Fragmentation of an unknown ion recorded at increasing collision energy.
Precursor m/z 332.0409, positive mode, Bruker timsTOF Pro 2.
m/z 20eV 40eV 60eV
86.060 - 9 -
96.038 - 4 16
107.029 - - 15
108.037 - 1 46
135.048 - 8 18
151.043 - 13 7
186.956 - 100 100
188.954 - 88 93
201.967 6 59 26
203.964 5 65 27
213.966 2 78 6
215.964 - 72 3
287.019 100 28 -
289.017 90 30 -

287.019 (C11H13BrFN2O+) is most intense at low collision energy but is overtaken by 186.956 (C7H5BrF+) at high collision energy.
adduct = [M+H]+
fragments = 287.019 C11H13BrFN2O+, 213.966 C8H6BrFN+, 201.967 C7H6BrFN+, 186.956 C7H5BrF+, 151.043 C8H6FNO+, 135.048 C8H6FN+, 96.038 C6H5F+
formula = C12H15BrFN3O2
smiles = CN(C)C(=O)CNC(C(N)=O)c1ccc(Br)cc1F
